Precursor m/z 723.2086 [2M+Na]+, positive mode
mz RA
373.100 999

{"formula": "C15H13F3N6O", "rdbe": "11", "instrument": "Bruker timsTOF Pro 2", "collision_energy": "20 eV", "ccs": "232.6"}
